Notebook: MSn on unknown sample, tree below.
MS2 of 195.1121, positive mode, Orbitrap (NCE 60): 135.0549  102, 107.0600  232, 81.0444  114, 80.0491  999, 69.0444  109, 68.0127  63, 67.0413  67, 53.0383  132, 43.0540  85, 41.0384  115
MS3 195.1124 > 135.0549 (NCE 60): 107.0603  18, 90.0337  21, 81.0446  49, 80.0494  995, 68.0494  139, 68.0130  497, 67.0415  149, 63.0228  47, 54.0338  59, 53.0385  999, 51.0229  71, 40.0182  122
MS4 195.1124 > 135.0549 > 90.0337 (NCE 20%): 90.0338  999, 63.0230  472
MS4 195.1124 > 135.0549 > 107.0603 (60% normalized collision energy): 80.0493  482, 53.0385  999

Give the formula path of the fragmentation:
C10H15N2O2+ -(C3H8O)-> C7H7N2O+ -(CH3NO)-> C6H4N+
C10H15N2O2+ -(C3H8O)-> C7H7N2O+ -(CO)-> C6H7N2+
1. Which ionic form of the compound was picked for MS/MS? [M+H]+
2. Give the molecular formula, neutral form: C10H14N2O2
3. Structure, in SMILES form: CC(C)n1ncc(C(=O)O)c1C1CC1
